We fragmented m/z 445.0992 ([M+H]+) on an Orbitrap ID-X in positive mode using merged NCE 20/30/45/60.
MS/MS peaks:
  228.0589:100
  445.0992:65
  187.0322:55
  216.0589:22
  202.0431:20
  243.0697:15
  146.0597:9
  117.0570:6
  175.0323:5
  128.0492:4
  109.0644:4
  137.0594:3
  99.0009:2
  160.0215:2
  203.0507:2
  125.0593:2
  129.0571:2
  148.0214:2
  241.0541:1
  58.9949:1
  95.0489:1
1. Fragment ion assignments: 243.0697 C12H11N4S+; 228.0589 C12H10N3S+; 216.0589 C11H10N3S+; 202.0431 C10H8N3S+; 109.0644 C7H9O+
2. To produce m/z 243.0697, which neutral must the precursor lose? C8H10O4S
3. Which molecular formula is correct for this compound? C20H20N4O4S2
4. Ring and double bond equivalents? 13
5. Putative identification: 2,5-DIMETHOXY-N-({2-METHYL-6-PHENYLIMIDAZO[2,1-B][1,3,4]THIADIAZOL-5-YL}METHYL)BENZENE-1-SULFONAMIDE
6. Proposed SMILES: COc1ccc(OC)c(S(=O)(=O)NCc2c(-c3ccccc3)nc3sc(C)nn23)c1
